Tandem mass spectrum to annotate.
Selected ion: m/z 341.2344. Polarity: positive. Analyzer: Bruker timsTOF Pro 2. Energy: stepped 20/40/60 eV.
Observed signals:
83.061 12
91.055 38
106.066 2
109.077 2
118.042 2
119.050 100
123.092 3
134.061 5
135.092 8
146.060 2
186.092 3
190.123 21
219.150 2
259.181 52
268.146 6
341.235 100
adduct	[M+H]+
neutral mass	340.2263
precursor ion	C20H29N4O+
fragments	259.181 C16H23N2O+; 119.050 C8H7O+; 91.055 C7H7+
diagnostic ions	91.055 = benzyl/tropylium
formula	C20H28N4O
rdbe	9
groups	amide, tertiary amine, benzene ring, pyrrolidine, pyrazole
smiles	CC(C)CNC(=O)c1cccc(CN2CCCC2c2ccnn2C)c1
